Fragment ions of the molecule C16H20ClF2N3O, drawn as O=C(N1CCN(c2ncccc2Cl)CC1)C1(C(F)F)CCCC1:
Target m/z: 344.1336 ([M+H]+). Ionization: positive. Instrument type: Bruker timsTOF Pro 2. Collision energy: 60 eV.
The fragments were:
[99.061(100) (C6H8F+) | 79.055(69) | 77.039(37) (C6H5+) | 97.045(4) (C6H6F+) | 155.037(4) (C7H8ClN2+) | 111.995(3) (C5H3ClN+) | 141.022(3) | 129.022(2)]
